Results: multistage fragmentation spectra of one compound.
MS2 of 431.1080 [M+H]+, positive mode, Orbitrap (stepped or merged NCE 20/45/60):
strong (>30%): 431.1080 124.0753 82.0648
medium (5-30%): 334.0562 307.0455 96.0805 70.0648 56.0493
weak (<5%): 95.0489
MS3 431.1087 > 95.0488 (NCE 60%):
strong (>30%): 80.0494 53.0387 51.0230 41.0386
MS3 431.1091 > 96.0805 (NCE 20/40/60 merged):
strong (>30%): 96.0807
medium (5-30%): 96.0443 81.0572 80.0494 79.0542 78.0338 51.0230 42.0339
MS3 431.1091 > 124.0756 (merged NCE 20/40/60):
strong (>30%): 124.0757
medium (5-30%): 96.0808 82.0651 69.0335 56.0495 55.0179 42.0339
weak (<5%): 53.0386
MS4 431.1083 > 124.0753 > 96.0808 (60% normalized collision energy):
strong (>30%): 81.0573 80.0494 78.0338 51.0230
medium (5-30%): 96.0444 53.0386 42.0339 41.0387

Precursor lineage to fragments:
C21H18ClF2N4O2+ -(C15H11ClF2N4O)-> C6H7O+
C21H18ClF2N4O2+ -(C15H8ClF2N3O2)-> C6H10N+
C21H18ClF2N4O2+ -(C14H8ClF2N3O)-> C7H10NO+ -(CO)-> C6H10N+
Formula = C21H17ClF2N4O2
Smiles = C=CC(=O)N1CCN(c2ncnc3c(F)c(-c4c(O)cccc4F)c(Cl)cc23)CC1
